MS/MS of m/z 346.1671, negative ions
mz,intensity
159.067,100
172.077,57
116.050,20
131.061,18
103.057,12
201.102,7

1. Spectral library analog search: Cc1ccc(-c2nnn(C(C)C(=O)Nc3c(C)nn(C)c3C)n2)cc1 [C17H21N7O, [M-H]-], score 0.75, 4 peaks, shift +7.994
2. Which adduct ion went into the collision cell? [M-H]-
3. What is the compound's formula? C20H21N5O
4. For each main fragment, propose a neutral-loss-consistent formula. 172.077 C11H10NO-; 159.067 C8H7N4-; 103.057 C8H7-
5. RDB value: 13
6. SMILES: Cc1ccc(-c2nnn(CC(=O)NC3CC3c3ccccc3C)n2)cc1
7. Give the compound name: 2-[5-(4-methylphenyl)-2H-1,2,3,4-tetrazol-2-yl]-N-[2-(2-methylphenyl)cyclopropyl]acetamide
8. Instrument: Bruker timsTOF Pro 2
9. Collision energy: 20/40/60 eV combined
10. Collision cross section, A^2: 208.7
